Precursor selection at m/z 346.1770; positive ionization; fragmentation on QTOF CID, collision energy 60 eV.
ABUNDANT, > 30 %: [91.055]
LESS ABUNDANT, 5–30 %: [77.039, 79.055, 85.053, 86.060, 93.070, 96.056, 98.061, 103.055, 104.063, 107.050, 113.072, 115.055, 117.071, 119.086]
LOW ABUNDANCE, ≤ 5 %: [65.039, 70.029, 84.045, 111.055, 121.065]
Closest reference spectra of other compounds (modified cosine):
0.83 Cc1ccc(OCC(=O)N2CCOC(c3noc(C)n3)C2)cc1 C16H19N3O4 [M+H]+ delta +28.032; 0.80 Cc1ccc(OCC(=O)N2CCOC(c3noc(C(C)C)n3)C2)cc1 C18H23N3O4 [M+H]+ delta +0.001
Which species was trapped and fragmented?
[M+H]+
Which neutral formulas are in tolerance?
C15H24FN3O5 (-0.8 ppm), C18H23N3O4 (+2.5 ppm), C18H24ClN5 (-6.7 ppm), C9H22F3N9S (+7.6 ppm), C15H24F5NO2 (-8.7 ppm); 48 CHNOPSFCl formulas within 10 ppm
Formula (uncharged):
C18H23N3O4
Which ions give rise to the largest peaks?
119.086 C9H11+; 91.055 C7H7+; 77.039 C6H5+
Which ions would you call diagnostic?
91.055 = benzyl/tropylium; 77.039 = phenyl
Enter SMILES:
c1(C(C)C)cccc(OCC(=O)N2CCOC(c3noc(C)n3)C2)c1
Proper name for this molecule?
1-[2-(5-methyl-1,2,4-oxadiazol-3-yl)morpholin-4-yl]-2-[3-(propan-2-yl)phenoxy]ethan-1-one
